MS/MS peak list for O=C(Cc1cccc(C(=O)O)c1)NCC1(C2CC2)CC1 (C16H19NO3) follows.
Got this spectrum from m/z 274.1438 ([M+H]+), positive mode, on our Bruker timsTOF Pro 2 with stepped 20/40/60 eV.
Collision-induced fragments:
mass/charge:
112.113,135.045,95.086,274.144,162.055,77.039,107.050,89.039,79.055,91.055,93.070,82.065,180.066
Abundance:
100,63,30,23,11,8,5,5,5,4,3,3,2
annotation:
C7H14N+,C8H7O2+,C7H11+,C16H20NO3+,C9H8NO2+,C6H5+,C7H7O+,C7H5+,C6H7+,C7H7+,C7H9+,C5H8N+,C9H10NO3+
Ion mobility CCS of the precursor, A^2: 166.6
